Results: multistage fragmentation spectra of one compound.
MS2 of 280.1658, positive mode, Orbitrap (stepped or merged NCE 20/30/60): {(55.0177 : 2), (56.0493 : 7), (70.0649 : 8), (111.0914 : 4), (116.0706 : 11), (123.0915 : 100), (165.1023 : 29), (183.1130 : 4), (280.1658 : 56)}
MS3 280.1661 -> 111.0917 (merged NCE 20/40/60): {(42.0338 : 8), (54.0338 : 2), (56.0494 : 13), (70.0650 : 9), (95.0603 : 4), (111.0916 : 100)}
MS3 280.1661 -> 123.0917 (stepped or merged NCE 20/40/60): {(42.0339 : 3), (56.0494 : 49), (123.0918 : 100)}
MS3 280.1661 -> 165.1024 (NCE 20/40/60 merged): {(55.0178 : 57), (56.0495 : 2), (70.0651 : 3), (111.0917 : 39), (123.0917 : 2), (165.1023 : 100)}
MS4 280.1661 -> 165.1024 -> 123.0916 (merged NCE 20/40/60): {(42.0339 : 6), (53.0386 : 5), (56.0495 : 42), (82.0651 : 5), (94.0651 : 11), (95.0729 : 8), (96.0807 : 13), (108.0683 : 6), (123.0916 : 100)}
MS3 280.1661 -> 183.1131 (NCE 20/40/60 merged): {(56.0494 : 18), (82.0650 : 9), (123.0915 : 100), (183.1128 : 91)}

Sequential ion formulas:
C14H22N3O3+ -(C8H11NO3)-> C6H11N2+
C14H22N3O3+ -(C7H11NO3)-> C7H11N2+
C14H22N3O3+ -(C5H9NO2)-> C9H13N2O+ -(C2H2O)-> C7H11N2+
Precursor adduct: [M+H]+
Molecular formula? C14H21N3O3
What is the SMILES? n1(C)nc(C)c(CCC(=O)N2CCCC2C(=O)O)c1C
